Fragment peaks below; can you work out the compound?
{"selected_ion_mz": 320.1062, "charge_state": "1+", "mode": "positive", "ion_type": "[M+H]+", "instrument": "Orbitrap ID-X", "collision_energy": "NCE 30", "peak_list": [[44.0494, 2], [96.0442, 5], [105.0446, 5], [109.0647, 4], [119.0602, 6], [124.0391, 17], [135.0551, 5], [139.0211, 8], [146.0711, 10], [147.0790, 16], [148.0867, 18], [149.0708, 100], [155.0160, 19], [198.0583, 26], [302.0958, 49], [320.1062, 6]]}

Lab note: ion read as [M+H]+, so M = 320.1062 - 1.0073 = 319.0989 Da.
5 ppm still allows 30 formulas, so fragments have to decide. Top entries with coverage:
C15H17N3O3S -0.4 ppm, 100%
C13H11F2N7O -1.2 ppm, 91%
C12H18FN3O4S -4.0 ppm, 100%
Candidate C15H17N3O3S preferred (-0.4 ppm, RDBE 9); candidates such as C12H18FN3O4S achieve the same coverage only with more heteroatom kinds.
Assigned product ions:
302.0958 C15H16N3O2S+, loss of water (H2O)
198.0583 C9H12NO2S+, loss of C6H6N2O
155.0160 C7H7O2S+, loss of C8H11N3O
149.0708 C8H9N2O+, loss of C7H9NO2S
148.0867 C8H10N3+, loss of C7H8O3S
147.0790 C8H9N3+, loss of C7H9O3S
146.0711 C8H8N3+, loss of C7H10O3S
Substructure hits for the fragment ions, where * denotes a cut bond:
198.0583 *CCNS(=O)(=O)c1ccc(C)cc1
155.0160 *S(=O)(=O)c1ccc(C)cc1
149.0708 *CCNC(=O)c1ccccn1
Output: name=N-(2-{[(4-methylphenyl)sulfonyl]amino}ethyl)-2-pyridinecarboxamide; formula=C15H17N3O3S; smiles=Cc1ccc(S(=O)(=O)NCCNC(=O)c2ccccn2)cc1
